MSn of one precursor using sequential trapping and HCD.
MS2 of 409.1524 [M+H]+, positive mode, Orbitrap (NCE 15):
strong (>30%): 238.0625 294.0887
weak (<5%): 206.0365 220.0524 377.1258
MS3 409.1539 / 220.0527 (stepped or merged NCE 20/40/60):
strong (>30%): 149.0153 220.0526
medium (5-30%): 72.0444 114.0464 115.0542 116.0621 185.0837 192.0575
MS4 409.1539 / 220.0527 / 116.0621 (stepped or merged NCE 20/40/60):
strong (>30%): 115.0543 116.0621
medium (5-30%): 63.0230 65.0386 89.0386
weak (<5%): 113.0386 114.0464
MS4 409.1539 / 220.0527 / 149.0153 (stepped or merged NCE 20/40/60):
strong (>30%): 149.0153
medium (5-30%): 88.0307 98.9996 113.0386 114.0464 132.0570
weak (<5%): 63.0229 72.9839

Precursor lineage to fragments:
C20H26ClN2O5+, minus C8H15NO4 gives C12H11ClNO+
- Predicted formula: C20H25ClN2O5
- Canonical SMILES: CCOC(=O)C1=C(COCCN)NC(C)=C(C(=O)OC)C1c1ccccc1Cl
- Identify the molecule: Levamlodipine
